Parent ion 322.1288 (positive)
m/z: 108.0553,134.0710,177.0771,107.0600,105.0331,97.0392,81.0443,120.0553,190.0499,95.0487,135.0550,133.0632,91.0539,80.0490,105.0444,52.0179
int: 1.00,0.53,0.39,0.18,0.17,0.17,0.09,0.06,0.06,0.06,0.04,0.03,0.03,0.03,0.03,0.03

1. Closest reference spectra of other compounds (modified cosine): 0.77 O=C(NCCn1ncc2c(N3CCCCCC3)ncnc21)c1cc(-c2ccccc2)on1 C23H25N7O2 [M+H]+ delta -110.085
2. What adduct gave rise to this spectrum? [M+H]+
3. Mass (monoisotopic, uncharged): 321.1226
4. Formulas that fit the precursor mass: C7H21F2N7OS2 (-0.6 ppm), C14H21F2NO3S (+1.6 ppm), C17H23NOS2 (-1.8 ppm), C17H15N5O2 (-3.3 ppm), C11H19F4NO5 (+4.9 ppm); 24 CHNOPSFCl formulas within 5 ppm
5. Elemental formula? C17H15N5O2
6. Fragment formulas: 177.0771 C8H9N4O+, 135.0550 C7H7N2O+, 134.0710 C7H8N3+, 120.0553 C6H6N3+, 108.0553 C5H6N3+, 107.0600 C6H7N2+, 97.0392 C4H5N2O+, 81.0443 C4H5N2+
7. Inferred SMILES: c1(-c2cc(C(=O)NC3CN(c4cnccn4)C3)no2)ccccc1
8. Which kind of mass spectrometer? Orbitrap ID-X
9. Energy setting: NCE 60%
